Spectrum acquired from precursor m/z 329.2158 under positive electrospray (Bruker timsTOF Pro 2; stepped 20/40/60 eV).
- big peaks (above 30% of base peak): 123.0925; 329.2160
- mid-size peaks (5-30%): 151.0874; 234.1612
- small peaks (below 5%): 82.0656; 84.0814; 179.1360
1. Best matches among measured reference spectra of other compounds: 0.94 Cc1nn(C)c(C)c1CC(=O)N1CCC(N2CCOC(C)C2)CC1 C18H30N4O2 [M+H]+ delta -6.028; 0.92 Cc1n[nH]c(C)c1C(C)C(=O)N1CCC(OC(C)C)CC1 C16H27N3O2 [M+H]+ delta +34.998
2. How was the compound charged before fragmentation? [M+H]+
3. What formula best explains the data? C16H26F2N4O
4. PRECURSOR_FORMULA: C16H27F2N4O+
5. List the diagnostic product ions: 84.0814 = tetrahydropyridinium (piperidine type)
6. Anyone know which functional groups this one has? amide, tertiary amine, piperidine, pyrazole
7. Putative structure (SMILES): Cc1n[nH]c(C)c1C(C)C(=O)N1CCC(N(C)CC(F)F)CC1
8. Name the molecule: 1-{4-[(2,2-difluoroethyl)(methyl)amino]piperidin-1-yl}-2-(3,5-dimethyl-1H-pyrazol-4-yl)propan-1-one
